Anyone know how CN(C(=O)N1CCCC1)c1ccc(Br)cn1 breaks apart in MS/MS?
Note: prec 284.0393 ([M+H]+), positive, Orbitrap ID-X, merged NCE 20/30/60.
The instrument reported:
strong (>30%): 98.060 155.944 173.955 212.966 284.039
medium (5-30%): 55.054 76.018 111.092
weak (<5%): 56.013 69.045
